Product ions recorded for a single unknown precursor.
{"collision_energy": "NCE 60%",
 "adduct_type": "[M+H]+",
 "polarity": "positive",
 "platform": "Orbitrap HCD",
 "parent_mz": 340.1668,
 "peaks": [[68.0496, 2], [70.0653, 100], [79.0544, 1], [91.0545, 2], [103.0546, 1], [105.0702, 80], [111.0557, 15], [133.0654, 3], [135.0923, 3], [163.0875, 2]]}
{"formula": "C19H21N3O3", "groups": "amide, benzene ring, pyrrolidine", "smiles": "c1cccc2c1CC(C(=O)N1CCC(Oc3ccc(C)nn3)C1)OC2"}
